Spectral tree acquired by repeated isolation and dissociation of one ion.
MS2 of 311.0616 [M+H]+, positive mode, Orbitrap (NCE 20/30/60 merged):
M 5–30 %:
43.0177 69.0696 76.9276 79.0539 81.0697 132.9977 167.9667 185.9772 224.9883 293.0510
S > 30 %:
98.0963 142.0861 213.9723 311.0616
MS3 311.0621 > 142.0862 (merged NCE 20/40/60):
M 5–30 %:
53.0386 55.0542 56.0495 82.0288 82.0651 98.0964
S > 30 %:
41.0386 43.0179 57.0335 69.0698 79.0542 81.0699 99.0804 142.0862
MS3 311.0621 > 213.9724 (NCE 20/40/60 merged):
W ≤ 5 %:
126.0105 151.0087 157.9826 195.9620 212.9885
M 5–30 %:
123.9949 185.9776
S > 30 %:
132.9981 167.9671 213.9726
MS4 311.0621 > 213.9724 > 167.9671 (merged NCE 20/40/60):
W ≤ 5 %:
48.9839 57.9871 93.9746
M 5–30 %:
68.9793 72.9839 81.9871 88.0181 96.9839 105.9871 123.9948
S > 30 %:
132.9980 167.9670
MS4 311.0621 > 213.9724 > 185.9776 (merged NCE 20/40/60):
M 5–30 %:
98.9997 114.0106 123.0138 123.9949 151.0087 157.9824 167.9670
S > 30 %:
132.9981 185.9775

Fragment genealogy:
C14H16ClN2O2S+ -(C7H4ClNS)-> C7H12NO2+
Q: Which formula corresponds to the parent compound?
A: C14H15ClN2O2S
Q: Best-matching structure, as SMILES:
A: c12cc(Cl)ccc1sc(C(=O)N1CCC(CO)CC1)n2
